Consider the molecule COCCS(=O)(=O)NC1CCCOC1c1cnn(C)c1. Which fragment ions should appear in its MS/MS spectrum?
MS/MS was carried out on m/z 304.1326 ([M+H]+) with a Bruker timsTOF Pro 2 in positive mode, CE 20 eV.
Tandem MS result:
abundant:
98.0607 99.0685 165.1030 181.1219
less abundant:
83.0608 126.0921 158.1181 304.1330
CCS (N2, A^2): 164.9
